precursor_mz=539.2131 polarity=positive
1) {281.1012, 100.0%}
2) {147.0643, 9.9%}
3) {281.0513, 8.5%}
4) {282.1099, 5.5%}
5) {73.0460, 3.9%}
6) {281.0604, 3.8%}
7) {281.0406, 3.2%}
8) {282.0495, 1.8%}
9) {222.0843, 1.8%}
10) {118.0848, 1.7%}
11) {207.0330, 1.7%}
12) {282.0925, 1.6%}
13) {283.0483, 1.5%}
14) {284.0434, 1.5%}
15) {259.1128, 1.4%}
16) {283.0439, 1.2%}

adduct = [2M+Na]+
formula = C13H14N4O2
precursor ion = C26H28N8NaO4+
smiles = c1ccc(NCc2nc(C)no2)c2c1C(=O)NCC2
name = 5-{[(3-methyl-1,2,4-oxadiazol-5-yl)methyl]amino}-1,2,3,4-tetrahydroisoquinolin-1-one
instrument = Bruker timsTOF Pro 2
collision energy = 40 eV
ccs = 215.5
